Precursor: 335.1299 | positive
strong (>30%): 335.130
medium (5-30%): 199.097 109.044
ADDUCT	[M+H]+
CANDIDATE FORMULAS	C11H19FN6O3S (+0.9 ppm), C19H15FN4O (-1.1 ppm), C8H20F2N6O4S (-2.6 ppm), C16H24F2OS2 (-3.1 ppm), C15H24Cl2N2O2 (+3.4 ppm); 36 CHNOPSFCl formulas within 5 ppm
FORMULA	C19H15FN4O
FRAGMENTS	199.097 C11H11N4+
SMILES	Fc1ccccc1Cc1nc(-c2cccc(-c3ccnn3C)c2)no1
NAME	5-[(2-FLUOROPHENYL)METHYL]-3-[3-(1-METHYL-1H-PYRAZOL-5-YL)PHENYL]-1,2,4-OXADIAZOLE
INSTRUMENT	Orbitrap ID-X
COLLISION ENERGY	20% (normalized)
